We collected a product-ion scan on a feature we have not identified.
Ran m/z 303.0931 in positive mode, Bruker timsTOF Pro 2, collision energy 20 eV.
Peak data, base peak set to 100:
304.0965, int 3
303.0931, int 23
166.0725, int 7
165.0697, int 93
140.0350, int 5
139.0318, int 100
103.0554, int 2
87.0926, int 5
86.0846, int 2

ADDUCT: [M+H]+
FORMULA: C13H19ClN2O2S
GROUPS: tertiary amine; sulfonamide; benzene ring; piperazine; aryl chloride
SMILES: C1CN(S(C)(=O)=O)CCN1C(C)c1cccc(Cl)c1
